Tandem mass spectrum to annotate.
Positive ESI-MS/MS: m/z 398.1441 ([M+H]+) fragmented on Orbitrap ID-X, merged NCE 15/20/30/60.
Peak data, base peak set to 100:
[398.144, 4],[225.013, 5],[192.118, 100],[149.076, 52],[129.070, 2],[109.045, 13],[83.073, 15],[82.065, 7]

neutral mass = 397.1373
precursor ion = C20H21FN5OS+
fragments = 192.118 C12H15FN+; 149.076 C10H10F+; 83.073 C5H9N+
diagnostic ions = 109.045 = fluorobenzyl
formula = C20H20FN5OS
rdbe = 13
groups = tertiary amine, benzene ring, pyrrolidine, thiophene, pyrimidine, aryl fluoride
smiles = Cn1c(=O)c2sccc2n2c(CN3CCC(Cc4ccc(F)cc4)C3)nnc12
